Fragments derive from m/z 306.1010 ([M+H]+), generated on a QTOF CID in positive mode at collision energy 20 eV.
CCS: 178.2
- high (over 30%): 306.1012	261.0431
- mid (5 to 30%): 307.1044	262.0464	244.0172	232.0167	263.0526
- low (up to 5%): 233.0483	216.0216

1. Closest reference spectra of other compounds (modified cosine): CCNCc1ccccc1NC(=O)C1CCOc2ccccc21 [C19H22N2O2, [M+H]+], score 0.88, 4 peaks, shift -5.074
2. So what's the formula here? C15H16ClN3O2
3. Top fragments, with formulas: 261.0431 C13H10ClN2O2+, 244.0172 C13H7ClNO2+, 232.0167 C12H7ClNO2+
4. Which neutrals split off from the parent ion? C2H7N (dimethylamine or ethylamine) to 261.0431
5. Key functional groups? amide, tertiary amine, benzene ring, pyridine, aryl chloride
6. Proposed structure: CN(C)Cc1cc(NC(=O)c2cc[nH]c(=O)c2)ccc1Cl
